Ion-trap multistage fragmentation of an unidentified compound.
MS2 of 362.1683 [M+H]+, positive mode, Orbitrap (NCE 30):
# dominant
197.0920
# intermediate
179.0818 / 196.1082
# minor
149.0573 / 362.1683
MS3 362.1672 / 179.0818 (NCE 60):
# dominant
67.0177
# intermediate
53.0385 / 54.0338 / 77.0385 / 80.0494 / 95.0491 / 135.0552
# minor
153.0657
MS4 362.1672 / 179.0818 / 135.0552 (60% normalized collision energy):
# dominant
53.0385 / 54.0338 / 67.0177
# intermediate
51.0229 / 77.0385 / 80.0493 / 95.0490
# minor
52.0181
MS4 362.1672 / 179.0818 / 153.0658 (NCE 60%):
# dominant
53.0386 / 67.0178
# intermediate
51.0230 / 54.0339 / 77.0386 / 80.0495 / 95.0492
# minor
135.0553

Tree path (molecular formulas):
C16H23F3N3O3+, minus C7H12F3NO gives C9H11N2O2+, minus C2H4O gives C7H7N2O+
C16H23F3N3O3+, minus C7H12F3NO gives C9H11N2O2+, minus C2H2 gives C7H9N2O2+
formula	C16H22F3N3O3
smiles	CC1Cc2c(C(=O)NC3CCC(O)(C(F)(F)F)CC3)n[nH]c2C(C)O1
